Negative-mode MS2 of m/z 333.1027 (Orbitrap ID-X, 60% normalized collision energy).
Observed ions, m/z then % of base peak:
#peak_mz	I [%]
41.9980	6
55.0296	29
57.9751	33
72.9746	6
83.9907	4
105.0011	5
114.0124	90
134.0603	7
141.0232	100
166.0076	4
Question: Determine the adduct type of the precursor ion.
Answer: [M-H]-
Question: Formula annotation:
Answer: C15H18N4O3S
Question: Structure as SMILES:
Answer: COC(=O)CSc1nnc(CNC(=O)c2cccc(C)c2)n1C
